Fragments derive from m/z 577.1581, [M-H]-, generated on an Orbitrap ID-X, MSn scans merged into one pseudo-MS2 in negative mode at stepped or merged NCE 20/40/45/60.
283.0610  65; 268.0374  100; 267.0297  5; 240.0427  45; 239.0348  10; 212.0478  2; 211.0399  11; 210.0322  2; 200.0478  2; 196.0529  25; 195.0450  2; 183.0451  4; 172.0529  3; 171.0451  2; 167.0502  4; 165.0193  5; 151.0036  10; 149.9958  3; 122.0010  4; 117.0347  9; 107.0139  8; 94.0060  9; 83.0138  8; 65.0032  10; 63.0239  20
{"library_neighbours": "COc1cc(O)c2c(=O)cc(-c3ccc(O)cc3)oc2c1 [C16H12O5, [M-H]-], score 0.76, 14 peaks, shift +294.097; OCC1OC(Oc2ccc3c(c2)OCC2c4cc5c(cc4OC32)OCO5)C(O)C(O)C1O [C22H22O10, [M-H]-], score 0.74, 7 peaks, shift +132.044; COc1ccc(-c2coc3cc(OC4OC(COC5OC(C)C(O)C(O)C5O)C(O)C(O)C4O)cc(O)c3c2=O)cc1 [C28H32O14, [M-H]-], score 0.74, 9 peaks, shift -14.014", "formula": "C27H30O14", "class": "Flavonoids", "smiles": "COc1cc(OC2OC(COC3OCC(O)C(O)C3O)C(O)C(O)C2O)c2c(=O)cc(-c3ccc(O)cc3)oc2c1", "name": "Yuankanin", "main_family": "Thymelaeaceae"}
